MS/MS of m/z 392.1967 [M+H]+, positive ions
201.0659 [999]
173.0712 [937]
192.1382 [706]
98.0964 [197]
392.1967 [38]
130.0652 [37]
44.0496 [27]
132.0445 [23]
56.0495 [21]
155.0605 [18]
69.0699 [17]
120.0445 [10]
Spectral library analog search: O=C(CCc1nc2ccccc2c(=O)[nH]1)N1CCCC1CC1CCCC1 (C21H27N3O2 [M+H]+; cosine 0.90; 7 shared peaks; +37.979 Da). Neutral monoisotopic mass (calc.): 391.1896. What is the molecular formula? C23H25N3O3. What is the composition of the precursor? C23H26N3O3+. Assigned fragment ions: 201.0659 C11H9N2O2+; 192.1382 C12H18NO+; 173.0712 C10H9N2O+; 98.0964 C6H12N+. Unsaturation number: 13. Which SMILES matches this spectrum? O=C(CCc1nc2ccccc2c(=O)[nH]1)N1CCC(COc2ccccc2)CC1. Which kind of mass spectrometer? Orbitrap ID-X. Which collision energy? NCE 20/30/60 merged.
